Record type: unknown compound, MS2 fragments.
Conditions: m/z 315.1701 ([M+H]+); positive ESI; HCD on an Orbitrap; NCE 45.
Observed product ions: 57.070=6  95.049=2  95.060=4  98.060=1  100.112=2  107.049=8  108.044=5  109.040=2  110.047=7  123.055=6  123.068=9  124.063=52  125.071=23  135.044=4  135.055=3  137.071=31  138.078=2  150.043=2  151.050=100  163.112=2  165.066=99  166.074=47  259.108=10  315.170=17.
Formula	C18H22N2O3
Groups	amide, methoxy, benzene ring, pyridine
Smiles	c1(OCC(=O)Nc2ccc(OC)nc2)ccc(C(C)(C)C)cc1
